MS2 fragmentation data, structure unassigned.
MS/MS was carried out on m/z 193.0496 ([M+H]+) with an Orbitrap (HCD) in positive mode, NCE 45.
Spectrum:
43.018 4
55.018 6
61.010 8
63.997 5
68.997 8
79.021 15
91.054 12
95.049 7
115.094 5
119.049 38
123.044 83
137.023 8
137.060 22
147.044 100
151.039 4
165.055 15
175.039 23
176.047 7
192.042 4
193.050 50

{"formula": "C10H8O4", "name": "1,3,6,8-Tetrahydroxynaphthalene", "smiles": "Oc1cc(O)c2c(O)cc(O)cc2c1"}
